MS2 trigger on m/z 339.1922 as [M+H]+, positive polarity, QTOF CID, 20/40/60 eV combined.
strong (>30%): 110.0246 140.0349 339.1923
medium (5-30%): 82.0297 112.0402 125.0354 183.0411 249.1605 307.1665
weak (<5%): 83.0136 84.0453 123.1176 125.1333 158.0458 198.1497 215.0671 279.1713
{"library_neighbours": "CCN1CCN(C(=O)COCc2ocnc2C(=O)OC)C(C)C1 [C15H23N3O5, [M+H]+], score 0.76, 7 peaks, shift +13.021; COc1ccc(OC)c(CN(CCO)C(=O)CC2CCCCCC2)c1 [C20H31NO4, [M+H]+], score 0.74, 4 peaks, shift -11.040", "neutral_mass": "338.1842", "candidate_formulas": "C17H26N2O5 (+2.2 ppm), C10H24ClFN10 (-2.6 ppm), C15H31FN2OS2 (-3.7 ppm); 34 CHNOPSFCl formulas within 10 ppm", "formula": "C17H26N2O5", "precursor_ion": "C17H27N2O5+", "fragments": "307.1665 C16H23N2O4+, 249.1605 C14H21N2O2+, 140.0349 C6H6NO3+, 112.0402 C5H6NO2+, 110.0246 C5H4NO2+", "neutral_losses": "CH4O (methanol) to 307.1665", "smiles": "COC(=O)c1ncoc1COCC(=O)NCC1(C)CCCCCC1"}
